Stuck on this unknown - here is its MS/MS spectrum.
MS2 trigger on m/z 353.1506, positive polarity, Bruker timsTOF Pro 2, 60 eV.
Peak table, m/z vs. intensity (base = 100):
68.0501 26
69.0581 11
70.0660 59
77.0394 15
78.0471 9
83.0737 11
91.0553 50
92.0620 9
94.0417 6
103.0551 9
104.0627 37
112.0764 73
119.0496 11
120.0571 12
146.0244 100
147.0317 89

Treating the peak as [M+H]+ leaves a neutral of 353.1506 - 1.0073 = 352.1433 Da.
With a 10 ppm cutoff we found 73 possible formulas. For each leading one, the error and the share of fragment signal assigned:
C17H21FN2O5 -0.4 ppm, 100%
C13H20N8O2S +0.9 ppm, 100%
C20H20N2O4 +2.9 ppm, 100%
C18H17FN6O -4.2 ppm, 100%
C15H21ClN6O2 +5.3 ppm, 100%
Fragment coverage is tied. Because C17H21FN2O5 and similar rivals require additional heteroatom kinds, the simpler C20H20N2O4 is chosen (+2.9 ppm; RDBE 12).
Identify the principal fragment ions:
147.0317 C8H5NO2+, loss of C12H16NO2
146.0244 C8H4NO2+, loss of C12H17NO2
112.0764 C6H10NO+, loss of C14H11NO3
91.0553 C7H7+, loss of C13H14N2O4
70.0660 C4H8N+, loss of C16H13NO4; pyrrolinium (proline/pyrrolidine immonium)
The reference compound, COc1cc(C#N)ccc1OCC(=O)N1CCC(Oc2ccccc2)C1, has the formula C20H20N2O4.
